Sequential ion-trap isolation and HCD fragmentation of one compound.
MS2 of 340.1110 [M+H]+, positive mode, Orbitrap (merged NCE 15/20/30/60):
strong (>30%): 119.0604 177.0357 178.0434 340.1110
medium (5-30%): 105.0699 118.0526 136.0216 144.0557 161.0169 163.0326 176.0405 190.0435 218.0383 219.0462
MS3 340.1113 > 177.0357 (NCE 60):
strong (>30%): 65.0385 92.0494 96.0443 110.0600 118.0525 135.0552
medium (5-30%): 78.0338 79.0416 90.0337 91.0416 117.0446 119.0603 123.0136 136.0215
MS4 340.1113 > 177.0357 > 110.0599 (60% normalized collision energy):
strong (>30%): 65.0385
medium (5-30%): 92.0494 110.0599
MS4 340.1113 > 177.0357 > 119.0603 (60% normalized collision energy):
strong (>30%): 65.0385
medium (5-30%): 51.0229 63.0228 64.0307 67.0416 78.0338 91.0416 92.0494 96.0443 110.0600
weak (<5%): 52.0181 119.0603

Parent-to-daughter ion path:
C18H18N3O2S+ -(C10H11O2)-> C8H7N3S+
1. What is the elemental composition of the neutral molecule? C18H17N3O2S
2. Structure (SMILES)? Cc1ccc(OCC(=O)Nc2ncc(-c3ccccn3)s2)c(C)c1
